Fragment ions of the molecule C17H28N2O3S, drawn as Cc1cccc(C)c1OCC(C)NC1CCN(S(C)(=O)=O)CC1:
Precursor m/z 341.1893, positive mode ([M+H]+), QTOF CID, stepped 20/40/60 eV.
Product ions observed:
84.0810:486[C5H10N+] 98.0975:55[C6H12N+] 105.0704:76[C8H9+] 108.0122:109[C2H6NO2S+] 121.0654:75[C8H9O+] 162.0591:267[C6H12NO2S+] 219.1165:165[C9H19N2O2S+] 341.1902:999[C17H29N2O3S+]
Collision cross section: 179.8
